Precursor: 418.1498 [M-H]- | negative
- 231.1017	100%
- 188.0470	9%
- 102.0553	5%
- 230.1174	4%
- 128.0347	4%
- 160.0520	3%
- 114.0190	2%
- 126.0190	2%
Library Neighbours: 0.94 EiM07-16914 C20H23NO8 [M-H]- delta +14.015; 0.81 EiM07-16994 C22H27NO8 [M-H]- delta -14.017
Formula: C21H25NO8
Class: Carboxylic acids and derivatives / Amino acids, peptides, and analogues
Groups: carboxylic acid; amide; benzene ring
Smiles: CCCCc1cc(=O)oc2c(C)c(OCC(=O)NC(CCC(=O)O)C(=O)O)ccc12
Name: EiM07-16978
Instrument: Orbitrap ID-X
Collision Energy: NCE 60%
